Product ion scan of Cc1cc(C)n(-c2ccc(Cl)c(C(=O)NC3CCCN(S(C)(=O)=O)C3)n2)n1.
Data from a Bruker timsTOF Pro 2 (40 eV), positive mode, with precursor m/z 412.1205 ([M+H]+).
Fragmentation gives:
83.074 <6> | 84.082 <64> | 108.012 <20> | 162.059 <100> | 171.080 <54> | 206.049 <98> | 233.060 <14> | 234.044 <22> | 251.070 <5> | 412.121 <20>
CCS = 187.5
